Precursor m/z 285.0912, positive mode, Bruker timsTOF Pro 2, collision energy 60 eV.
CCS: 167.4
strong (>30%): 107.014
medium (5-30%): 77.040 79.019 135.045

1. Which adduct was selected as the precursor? [M+H]+
2. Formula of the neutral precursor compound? C12H16N2O4S
3. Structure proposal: NC1CCN(S(=O)(=O)c2ccc3c(c2)OCCO3)C1
